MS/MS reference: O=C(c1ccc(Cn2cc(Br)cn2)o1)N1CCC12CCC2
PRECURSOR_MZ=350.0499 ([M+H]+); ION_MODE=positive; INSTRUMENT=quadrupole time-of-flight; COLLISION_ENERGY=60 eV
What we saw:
strong: [77.039 [C6H5+]; 81.034 [C5H5O+]; 91.055; 107.050 [C7H7O+]; 108.022; 108.045 [C6H6NO+]; 119.050]
medium: [79.055 [C6H7+]; 80.027; 105.071; 133.029 [C8H5O2+]; 158.956 [C4H4BrN2+]]
